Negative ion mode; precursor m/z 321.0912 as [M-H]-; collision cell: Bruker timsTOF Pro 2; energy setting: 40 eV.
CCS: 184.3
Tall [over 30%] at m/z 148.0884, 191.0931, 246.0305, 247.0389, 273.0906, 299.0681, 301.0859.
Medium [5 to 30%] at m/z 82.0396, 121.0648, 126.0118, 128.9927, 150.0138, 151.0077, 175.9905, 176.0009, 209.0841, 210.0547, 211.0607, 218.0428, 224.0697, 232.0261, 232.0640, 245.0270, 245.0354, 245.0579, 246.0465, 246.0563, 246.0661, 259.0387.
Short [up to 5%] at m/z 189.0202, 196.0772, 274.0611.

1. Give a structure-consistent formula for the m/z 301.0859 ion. C15H14ClN4O-
2. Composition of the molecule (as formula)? C15H16ClFN4O
3. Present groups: amide; benzene ring; piperidine; aryl fluoride; aryl chloride
4. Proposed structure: Cc1nc(C2CCCCN2C(=O)c2cc(Cl)ccc2F)n[nH]1
